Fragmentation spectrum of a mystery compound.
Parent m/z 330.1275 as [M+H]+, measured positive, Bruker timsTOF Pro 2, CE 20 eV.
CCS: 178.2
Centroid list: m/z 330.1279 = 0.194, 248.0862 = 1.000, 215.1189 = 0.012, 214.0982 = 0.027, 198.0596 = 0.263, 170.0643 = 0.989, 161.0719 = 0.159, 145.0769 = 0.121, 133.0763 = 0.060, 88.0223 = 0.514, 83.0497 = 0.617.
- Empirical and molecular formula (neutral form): C17H19N3O2S
- Suggested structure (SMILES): Cc1ccc(-c2noc(C3CSCN3C(=O)C3CCC3)n2)cc1
